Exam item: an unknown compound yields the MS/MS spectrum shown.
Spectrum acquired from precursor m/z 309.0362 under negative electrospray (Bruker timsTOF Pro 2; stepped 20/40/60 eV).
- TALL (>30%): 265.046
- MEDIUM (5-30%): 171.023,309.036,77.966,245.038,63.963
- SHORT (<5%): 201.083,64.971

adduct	[M-H]-
formula	C13H11FN2O4S
smiles	O=C(O)c1ccc(F)c(S(=O)(=O)NCc2ccccn2)c1
